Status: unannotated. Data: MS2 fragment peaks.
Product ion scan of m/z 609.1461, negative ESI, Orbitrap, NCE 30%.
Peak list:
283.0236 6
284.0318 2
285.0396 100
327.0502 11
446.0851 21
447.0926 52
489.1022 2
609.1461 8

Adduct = [M-H]-
Formula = C27H30O16
Smiles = O=c1c(OC2OC(CO)C(O)C(O)C2O)c(-c2ccc(O)cc2)oc2cc(OC3OC(CO)C(O)C(O)C3O)cc(O)c12
